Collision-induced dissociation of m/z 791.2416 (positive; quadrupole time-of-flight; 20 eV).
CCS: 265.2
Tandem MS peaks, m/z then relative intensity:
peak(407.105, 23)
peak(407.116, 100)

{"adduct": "[2M+Na]+", "formula": "C19H20N4O3S", "precursor_ion": "C38H40N8NaO6S2+", "rdbe": "12"}
